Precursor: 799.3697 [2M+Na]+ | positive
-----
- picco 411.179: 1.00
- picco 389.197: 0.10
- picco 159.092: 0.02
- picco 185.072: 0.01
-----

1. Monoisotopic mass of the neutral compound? 388.1899
2. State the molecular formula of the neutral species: C23H24N4O2
3. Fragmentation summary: 411.179 C23H24N4NaO2+
4. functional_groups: amide; lactam; benzene ring; pyrazole
5. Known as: 3-methyl-N-({2-[(2-oxopyrrolidin-1-yl)methyl]phenyl}methyl)-1-phenyl-1H-pyrazole-4-carboxamide
6. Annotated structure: Cc1nn(-c2ccccc2)cc1C(=O)NCc1ccccc1CN1CCCC1=O
7. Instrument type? Bruker timsTOF Pro 2
8. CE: 40 eV
9. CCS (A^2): 281.5
